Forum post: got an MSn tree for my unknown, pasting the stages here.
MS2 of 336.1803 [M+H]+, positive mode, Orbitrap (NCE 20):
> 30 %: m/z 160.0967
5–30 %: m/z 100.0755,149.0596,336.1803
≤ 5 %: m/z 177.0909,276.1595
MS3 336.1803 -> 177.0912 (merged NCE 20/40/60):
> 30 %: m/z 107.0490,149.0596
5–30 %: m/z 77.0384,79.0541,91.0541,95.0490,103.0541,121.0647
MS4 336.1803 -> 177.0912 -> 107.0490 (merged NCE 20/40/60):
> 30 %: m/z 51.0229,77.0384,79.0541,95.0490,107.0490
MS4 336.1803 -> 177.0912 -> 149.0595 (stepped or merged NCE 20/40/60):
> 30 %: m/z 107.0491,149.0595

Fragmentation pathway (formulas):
C18H26NO5+ -(C7H13NO3)-> C11H13O2+ -(C4H6O)-> C7H7O+
C18H26NO5+ -(C7H13NO3)-> C11H13O2+ -(C2H4)-> C9H9O2+
- Composition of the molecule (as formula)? C18H25NO5
- Putative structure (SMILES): CCOc1ccccc1CCC(=O)N1CC(OC)CC1C(=O)OC
